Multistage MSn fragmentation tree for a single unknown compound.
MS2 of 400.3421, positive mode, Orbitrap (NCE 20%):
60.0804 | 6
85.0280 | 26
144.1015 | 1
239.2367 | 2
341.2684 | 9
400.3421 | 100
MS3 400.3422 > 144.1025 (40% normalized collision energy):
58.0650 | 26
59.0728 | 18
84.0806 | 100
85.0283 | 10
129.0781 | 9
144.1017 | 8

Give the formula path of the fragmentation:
C23H46NO4+ -(C16H32O2)-> C7H14NO2+
{"adduct": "[M]+", "formula": "C23H46NO4+", "class": "Fatty acid esters", "np_class": "Fatty acids; Fatty esters; Fatty acyl carnitines", "smiles": "CCCCCCCCCCCCCCCC(=O)OC(CC(=O)O)C[N+](C)(C)C", "name": "Palmitoylcarnitine", "main_genus": "Homo"}
